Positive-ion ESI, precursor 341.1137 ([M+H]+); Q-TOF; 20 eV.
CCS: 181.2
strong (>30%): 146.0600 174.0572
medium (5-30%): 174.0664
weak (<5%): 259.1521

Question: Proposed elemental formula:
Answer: C18H16N2O5
Question: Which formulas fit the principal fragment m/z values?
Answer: 146.0600 C9H8NO+
Question: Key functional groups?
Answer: carboxylic acid, amide, lactam, benzene ring
Question: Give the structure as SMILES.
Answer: O=C(O)COc1cccc(NC(=O)CN2Cc3ccccc3C2=O)c1
